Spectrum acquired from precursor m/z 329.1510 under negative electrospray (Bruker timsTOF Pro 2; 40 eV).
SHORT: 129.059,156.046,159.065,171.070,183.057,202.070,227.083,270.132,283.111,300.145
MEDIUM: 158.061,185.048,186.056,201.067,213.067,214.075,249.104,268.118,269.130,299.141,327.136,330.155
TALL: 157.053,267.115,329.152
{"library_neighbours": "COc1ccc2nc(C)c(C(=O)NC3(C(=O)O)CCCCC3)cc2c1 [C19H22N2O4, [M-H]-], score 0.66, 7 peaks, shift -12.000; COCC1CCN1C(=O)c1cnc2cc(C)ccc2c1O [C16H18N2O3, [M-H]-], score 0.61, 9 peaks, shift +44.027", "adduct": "[M-H]-", "candidate_formulas": "C18H22N2O4 (+1.0 ppm), C19H18N6 (-3.1 ppm), C16H27O5P (-4.0 ppm), C8H24Cl2N10 (+6.1 ppm); 48 CHNOPSFCl formulas within 10 ppm", "formula": "C18H22N2O4", "fragments": "267.115 C16H15N2O2-; 158.061 C10H8NO-; 157.053 C10H7NO-", "groups": "amide, alcohol, methoxy, benzene ring, pyridine, pyrrolidine", "smiles": "COCC1(CO)CCN(C(=O)c2cnc3cc(C)ccc3c2O)C1"}
